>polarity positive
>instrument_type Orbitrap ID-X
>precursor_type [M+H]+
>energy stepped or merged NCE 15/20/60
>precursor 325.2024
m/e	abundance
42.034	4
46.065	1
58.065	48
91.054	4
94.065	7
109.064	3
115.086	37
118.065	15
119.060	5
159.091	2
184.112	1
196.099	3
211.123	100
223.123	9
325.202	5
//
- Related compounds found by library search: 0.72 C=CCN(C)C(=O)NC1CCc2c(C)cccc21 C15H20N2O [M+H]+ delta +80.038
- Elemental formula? C19H24N4O
- Peak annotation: 223.123 C15H15N2+, 211.123 C14H15N2+, 119.060 C7H7N2+, 118.065 C8H8N+, 115.086 C5H11N2O+, 94.065 C6H8N+, 58.065 C3H8N+, 42.034 C2H4N+
- Molecular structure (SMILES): CCNC(=O)CN1CC=C(c2cnn(-c3ccc(C)cc3)c2)CC1
